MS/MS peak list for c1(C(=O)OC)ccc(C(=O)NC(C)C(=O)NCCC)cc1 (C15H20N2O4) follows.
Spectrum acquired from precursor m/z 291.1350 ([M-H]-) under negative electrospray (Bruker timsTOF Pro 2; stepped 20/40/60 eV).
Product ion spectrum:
291.135 100 C15H19N2O4-
155.082 35 C7H11N2O2-
135.046 28 C8H7O2-
120.022 14 C7H4O2-
76.032 9 C6H4-
206.083 9 C11H12NO3-
232.061 8 C12H10NO4-
127.087 5 C6H11N2O-
173.048 3 C10H7NO2-
178.051 3 C9H8NO3-
188.071 2 C11H10NO2-
220.097 2
